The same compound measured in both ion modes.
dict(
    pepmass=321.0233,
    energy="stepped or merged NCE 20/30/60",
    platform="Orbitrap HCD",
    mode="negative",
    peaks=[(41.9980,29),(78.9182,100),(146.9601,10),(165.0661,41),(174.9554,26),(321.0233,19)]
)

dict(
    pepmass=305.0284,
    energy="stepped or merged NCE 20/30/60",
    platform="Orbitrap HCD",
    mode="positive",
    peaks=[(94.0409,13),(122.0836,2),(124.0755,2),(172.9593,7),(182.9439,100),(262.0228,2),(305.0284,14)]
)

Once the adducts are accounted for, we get 322.0306 from 321.0233 as [M-H]-, 322.0317 from 305.0284 as [M+H-H2O]+.
{"formula": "C14H15BrN2O2", "fragments": "from the [M+H-H2O]+ precursor, 182.9439 C7H4BrO+; 94.0409 C6H6O+", "smiles": "Cn1cccc1C(O)CNC(=O)c1ccccc1Br"}
